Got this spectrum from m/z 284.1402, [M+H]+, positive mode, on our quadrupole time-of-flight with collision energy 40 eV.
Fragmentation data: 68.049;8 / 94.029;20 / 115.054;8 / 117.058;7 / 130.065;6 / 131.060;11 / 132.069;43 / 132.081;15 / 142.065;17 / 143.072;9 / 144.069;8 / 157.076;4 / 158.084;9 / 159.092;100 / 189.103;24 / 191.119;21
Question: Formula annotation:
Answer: C16H17N3O2
Question: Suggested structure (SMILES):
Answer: COCCn1ccc2cc(NC(=O)c3ccc[nH]3)ccc21
